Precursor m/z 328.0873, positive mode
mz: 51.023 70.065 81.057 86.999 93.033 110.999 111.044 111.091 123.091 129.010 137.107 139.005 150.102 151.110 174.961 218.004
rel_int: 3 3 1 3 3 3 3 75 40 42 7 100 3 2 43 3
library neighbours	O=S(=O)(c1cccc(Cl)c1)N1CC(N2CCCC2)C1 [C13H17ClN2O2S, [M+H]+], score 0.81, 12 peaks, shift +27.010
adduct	[M+H]+
candidate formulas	C10H16F3N5S2 (+0.3 ppm), C13H20Cl2FNO3 (-1.2 ppm), C14H18ClN3O2S (-2.5 ppm), C11H18FNO7S (+3.7 ppm), C22H14ClN (-4.4 ppm); 36 CHNOPSFCl formulas within 5 ppm
formula	C14H18ClN3O2S
fragments	174.961 C6H4ClO2S+; 150.102 C8H12N3+; 137.107 C8H13N2+; 123.091 C7H11N2+; 111.091 C6H11N2+; 110.999 C6H4Cl+
smiles	Cc1nn(CCNS(=O)(=O)c2ccc(Cl)cc2)c(C)c1C
instrument	Orbitrap ID-X
collision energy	NCE 60%
